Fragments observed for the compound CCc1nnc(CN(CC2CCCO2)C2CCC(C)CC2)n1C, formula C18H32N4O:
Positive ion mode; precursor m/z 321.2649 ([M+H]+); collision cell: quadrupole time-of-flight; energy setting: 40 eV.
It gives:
Abundant, above 30% of base peak: [114.092 [C6H12NO+], 210.186 [C13H24NO+]]
Less abundant, 5-30%: [70.065 [C4H8N+], 97.102 [C7H13+]]
Low abundance, below 5%: [83.049 [C5H7O+], 85.065 [C5H9O+], 96.081 [C6H10N+], 154.123 [C9H16NO+]]
